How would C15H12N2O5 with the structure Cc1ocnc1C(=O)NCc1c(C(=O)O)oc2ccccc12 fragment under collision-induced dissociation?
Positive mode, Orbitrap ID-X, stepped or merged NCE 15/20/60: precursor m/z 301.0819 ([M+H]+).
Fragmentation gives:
peak|m/z (Th)|int (%)
1|175.0391|100
2|91.0540|41
3|103.0540|21
4|147.0440|20
5|131.0491|12
6|301.0820|9
7|128.0341|9
8|139.0502|7
9|119.0489|6
10|283.0716|6
11|193.0496|6
12|95.0489|4
13|68.0128|3
